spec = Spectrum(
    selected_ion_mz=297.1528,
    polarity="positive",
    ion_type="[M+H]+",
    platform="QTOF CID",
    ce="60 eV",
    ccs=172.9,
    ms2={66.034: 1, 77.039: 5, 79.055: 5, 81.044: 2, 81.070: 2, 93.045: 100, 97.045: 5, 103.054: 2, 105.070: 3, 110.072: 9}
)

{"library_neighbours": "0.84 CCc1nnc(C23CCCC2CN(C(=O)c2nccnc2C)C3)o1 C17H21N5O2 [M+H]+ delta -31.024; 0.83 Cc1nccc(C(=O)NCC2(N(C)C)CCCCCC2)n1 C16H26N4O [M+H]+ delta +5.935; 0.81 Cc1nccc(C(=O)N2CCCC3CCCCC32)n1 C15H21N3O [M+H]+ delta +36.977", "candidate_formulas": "C14H18F2N4O (+2.2 ppm), C14H21FN4S (-5.3 ppm), C12H24O8 (-5.4 ppm); 24 CHNOPSFCl formulas within 10 ppm", "formula": "C14H18F2N4O", "fragments": "97.045 C6H6F+, 93.045 C5H5N2+, 77.039 C6H5+", "smiles": "O=C(NCc1cnccn1)NC1CCC2(CC1)CC2(F)F"}
